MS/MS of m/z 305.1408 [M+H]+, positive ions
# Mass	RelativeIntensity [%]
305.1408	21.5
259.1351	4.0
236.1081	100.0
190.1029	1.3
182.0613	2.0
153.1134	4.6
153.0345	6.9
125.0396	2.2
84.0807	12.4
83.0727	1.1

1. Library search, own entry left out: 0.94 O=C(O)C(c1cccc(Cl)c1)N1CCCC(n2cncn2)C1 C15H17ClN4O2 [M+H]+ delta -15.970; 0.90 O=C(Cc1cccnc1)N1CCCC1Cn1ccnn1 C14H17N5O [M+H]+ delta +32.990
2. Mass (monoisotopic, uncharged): 304.1336
3. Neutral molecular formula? C15H17FN4O2
4. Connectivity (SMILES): O=C(O)C(c1ccccc1F)N1CCCC(n2cncn2)C1
5. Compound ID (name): 2-(2-fluorophenyl)-2-[3-(1H-1,2,4-triazol-1-yl)piperidin-1-yl]acetic acid
6. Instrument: Orbitrap ID-X
7. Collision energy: NCE 20%
